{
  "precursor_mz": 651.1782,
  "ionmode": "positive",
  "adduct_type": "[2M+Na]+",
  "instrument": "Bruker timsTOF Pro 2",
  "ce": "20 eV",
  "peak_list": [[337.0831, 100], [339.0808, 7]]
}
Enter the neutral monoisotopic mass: 314.0936
Provide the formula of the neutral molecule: C13H18N2O5S
Which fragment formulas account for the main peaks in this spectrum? 337.0831 C13H18N2NaO5S+
